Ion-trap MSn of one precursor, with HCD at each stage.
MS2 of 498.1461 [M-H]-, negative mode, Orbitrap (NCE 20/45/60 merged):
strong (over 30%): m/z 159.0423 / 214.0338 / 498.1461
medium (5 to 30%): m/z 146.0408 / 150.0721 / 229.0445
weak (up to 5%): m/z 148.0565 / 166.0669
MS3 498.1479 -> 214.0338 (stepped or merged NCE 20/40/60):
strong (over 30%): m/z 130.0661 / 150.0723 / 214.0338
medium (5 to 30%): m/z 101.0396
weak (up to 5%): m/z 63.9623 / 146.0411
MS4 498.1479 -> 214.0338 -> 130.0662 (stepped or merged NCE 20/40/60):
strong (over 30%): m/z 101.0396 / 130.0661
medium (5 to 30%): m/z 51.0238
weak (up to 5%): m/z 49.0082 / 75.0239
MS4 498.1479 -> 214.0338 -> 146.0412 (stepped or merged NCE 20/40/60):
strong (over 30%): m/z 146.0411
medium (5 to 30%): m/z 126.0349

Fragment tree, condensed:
C23H24F4N3O3S- -(C14H15F3N2O)-> C9H9FNO2S- -(FHO2S)-> C9H8N-
1. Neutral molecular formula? C23H25F4N3O3S
2. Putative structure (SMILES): O=C(C(Cc1cccc(C(F)(F)F)c1)NS(=O)(=O)c1cc(F)c2c(c1)CCNC2)N1CCCC1
3. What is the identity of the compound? PFI-2
